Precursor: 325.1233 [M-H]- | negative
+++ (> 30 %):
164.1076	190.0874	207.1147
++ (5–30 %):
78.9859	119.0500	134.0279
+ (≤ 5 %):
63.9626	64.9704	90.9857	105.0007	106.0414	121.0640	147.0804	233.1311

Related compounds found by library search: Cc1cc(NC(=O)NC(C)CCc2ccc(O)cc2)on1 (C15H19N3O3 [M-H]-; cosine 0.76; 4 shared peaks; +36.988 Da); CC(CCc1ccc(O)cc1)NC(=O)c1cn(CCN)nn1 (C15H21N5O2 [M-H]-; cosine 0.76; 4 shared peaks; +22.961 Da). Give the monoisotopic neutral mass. 326.1300. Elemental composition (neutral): C15H22N2O4S. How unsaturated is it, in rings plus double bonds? 6. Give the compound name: N-[4-(4-hydroxyphenyl)butan-2-yl]-1,1-dioxo-1lambda6-thiomorpholine-4-carboxamide. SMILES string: CC(CCc1ccc(O)cc1)NC(=O)N1CCS(=O)(=O)CC1. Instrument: Bruker timsTOF Pro 2. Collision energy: 40 eV. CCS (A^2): 173.4.
